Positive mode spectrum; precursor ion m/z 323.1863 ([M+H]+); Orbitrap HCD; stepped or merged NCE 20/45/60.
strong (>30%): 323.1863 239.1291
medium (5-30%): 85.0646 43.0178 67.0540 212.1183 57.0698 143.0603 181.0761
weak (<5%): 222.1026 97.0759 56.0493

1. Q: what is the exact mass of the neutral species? 322.1794
2. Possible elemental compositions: C15H27FO6 (-0.4 ppm), C19H22N4O (-1.0 ppm), C16H28F2O2S (+3.8 ppm); 13 CHNOPSFCl formulas within 5 ppm
3. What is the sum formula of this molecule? C19H22N4O
4. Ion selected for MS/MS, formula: C19H23N4O+
5. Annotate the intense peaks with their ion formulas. 239.1291 C14H15N4+; 85.0646 C5H9O+; 43.0178 C2H3O+
6. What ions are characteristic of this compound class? 57.0698 = butyl cation
7. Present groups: benzene ring; pyrazole; pyrimidine
8. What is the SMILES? Cc1nc2c(-c3ccccc3)cnn2c(NCC2CCCO2)c1C
